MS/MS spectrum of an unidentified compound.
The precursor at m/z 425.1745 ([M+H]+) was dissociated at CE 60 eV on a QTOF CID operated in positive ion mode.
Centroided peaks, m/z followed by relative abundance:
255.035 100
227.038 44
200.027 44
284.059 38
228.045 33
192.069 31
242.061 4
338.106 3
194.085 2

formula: C23H25ClN4O2
smiles: CCCC(=O)NC1CCN(C(=O)c2ccc3ncn(-c4ccc(Cl)cc4)c3c2)CC1
